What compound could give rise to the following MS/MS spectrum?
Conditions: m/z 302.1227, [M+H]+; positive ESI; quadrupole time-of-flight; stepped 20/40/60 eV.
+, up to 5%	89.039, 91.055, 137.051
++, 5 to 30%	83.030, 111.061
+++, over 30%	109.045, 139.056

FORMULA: C14H20FNO3S
GROUPS: amide, methoxy, benzene ring, aryl fluoride
NAME: 2-[(5-fluoro-2-methoxyphenyl)methanesulfinyl]-N-(2-methylpropyl)acetamide
SMILES: COc1ccc(F)cc1CS(=O)CC(=O)NCC(C)C
